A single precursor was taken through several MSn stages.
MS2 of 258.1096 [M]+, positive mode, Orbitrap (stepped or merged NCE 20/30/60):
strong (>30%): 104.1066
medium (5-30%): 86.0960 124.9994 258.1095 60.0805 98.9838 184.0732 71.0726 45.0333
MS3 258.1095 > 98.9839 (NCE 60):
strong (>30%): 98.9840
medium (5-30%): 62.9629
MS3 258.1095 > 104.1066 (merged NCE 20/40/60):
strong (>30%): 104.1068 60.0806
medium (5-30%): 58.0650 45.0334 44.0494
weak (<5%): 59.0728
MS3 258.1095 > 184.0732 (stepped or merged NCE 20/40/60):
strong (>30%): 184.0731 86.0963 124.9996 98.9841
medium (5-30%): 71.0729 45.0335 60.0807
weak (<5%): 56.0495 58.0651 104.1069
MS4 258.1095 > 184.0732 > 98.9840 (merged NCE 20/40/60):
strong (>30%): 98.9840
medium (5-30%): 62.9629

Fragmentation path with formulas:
C8H21NO6P+ -(C8H17NO2)-> H4O4P+
C8H21NO6P+ -(C3H7O5P)-> C5H14NO+
C8H21NO6P+ -(C3H6O2)-> C5H15NO4P+ -(C5H11N)-> H4O4P+
{"formula": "C8H21NO6P+", "np_class": "Fatty acids / Glycerophospholipids", "smiles": "C[N+](C)(C)CCOP(=O)(O)OCC(O)CO", "name": "Choline Alfoscerate", "reported_from": "Homo sapiens, Caenorhabditis elegans"}
